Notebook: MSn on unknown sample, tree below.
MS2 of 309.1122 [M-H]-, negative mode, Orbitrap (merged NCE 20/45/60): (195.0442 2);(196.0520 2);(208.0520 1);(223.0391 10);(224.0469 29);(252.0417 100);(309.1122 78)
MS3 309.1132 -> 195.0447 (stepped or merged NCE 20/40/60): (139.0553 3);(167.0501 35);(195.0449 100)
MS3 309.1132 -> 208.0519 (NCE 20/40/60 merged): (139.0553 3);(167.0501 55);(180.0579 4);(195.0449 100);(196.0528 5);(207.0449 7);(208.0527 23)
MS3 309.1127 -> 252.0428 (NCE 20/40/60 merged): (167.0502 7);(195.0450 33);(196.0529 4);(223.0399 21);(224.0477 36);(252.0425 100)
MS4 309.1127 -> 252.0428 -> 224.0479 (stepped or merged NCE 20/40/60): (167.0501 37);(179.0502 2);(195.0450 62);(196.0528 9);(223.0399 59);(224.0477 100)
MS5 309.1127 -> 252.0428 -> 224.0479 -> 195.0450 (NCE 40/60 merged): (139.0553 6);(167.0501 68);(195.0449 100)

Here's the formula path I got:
C19H17O4- -(C5H9O2)-> C14H8O2-
C19H17O4- -(C4H9)-> C15H8O4- -(CO)-> C14H8O3- -(CHO)-> C13H7O2-
formula	C19H18O4
smiles	c1c(-c2ccc(OCCCC)cc2)c(=O)oc2cc(O)ccc12
